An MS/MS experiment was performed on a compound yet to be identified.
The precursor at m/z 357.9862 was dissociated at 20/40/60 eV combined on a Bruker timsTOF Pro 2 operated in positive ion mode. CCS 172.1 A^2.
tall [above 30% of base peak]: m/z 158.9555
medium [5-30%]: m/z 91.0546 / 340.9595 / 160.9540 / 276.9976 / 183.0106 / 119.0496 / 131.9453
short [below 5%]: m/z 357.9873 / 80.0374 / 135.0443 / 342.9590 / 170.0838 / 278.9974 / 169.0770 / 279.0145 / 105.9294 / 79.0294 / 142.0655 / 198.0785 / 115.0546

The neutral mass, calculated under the [M+H]+ assumption, is 357.9862 - 1.0073 = 356.9789 Da.
Allowing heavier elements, C12H12BrN3O3S fits at +1.8 ppm (RDBE 8).
With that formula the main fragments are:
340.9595 C12H10BrN2O3S+, loss of ammonia (H3N)
183.0106 C8H7O3S+, loss of C4H6BrN3
158.9555 C4H4BrN2+, loss of C8H9NO3S
119.0496 C8H7O+, loss of C4H6BrN3O2S
91.0546 C7H7+, loss of C5H6BrN3O3S; benzyl/tropylium
80.0374 C4H4N2+, loss of C8H9BrNO3S
The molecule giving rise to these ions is O=S(=O)(NCc1[nH]ncc1Br)c1cccc2c1OCC2 (C12H12BrN3O3S).
